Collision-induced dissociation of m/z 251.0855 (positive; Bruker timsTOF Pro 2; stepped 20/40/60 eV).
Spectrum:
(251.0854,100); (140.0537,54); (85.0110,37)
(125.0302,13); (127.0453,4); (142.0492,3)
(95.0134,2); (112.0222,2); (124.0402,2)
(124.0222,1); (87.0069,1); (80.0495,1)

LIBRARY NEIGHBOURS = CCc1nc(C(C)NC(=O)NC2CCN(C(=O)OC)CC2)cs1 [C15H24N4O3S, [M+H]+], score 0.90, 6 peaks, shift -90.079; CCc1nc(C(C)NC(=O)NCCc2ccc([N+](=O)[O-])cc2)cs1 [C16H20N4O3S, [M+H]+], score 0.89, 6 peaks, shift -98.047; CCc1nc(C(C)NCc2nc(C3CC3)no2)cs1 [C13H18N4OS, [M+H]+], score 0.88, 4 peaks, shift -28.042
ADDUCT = [M+H-H2O]+
NEUTRAL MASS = 268.0882
FORMULA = C12H16N2O3S
SMILES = CCc1nc(CCNC(=O)C2CC2C(=O)O)cs1
